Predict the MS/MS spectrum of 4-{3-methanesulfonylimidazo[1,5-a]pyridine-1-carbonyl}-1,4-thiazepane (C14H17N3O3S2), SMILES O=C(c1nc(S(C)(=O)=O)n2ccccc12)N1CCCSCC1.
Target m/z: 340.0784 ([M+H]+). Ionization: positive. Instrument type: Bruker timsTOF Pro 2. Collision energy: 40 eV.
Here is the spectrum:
strong (>30%): 223.018
medium (5-30%): 145.040 144.032 225.015 104.037
weak (<5%): 117.045
CCS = 175.0
